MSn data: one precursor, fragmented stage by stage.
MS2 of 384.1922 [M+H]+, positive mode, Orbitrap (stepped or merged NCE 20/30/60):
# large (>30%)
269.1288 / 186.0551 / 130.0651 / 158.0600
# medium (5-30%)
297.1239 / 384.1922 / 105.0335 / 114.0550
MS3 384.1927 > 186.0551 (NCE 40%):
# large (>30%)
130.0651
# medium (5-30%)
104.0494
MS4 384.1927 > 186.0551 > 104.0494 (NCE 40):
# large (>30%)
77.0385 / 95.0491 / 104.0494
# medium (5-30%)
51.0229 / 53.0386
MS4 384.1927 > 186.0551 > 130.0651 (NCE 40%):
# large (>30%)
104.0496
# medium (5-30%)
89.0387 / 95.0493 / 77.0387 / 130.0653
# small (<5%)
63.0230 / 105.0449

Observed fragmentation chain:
C21H26N3O4+ -(C10H18N2O2)-> C11H8NO2+ -(C4H2O2)-> C7H6N+
C21H26N3O4+ -(C10H18N2O2)-> C11H8NO2+ -(C2O2)-> C9H8N+
FORMULA: C21H25N3O4
SMILES: Cc1nc(-c2ccccc2)oc1C(=O)N1CCCCC1C(=O)N1CCOCC1
